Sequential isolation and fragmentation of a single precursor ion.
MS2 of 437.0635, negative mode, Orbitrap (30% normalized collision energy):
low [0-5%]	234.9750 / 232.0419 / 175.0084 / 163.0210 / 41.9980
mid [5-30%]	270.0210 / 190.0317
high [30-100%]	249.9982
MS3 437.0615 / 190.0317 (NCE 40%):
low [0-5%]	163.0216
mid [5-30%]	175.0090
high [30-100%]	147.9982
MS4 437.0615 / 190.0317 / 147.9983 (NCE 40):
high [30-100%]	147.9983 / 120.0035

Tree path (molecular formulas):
C22H17N2O4S2-, minus C12H9NO3S gives C10H8NOS-, minus C2H4N gives C8H4OS-
What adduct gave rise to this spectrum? [M-H]-. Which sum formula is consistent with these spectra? C22H18N2O4S2. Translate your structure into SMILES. COc1ccc(C2c3sc(=O)[nH]c3SC3C(=O)N(c4ccc(C)cc4)C(=O)C32)cc1.
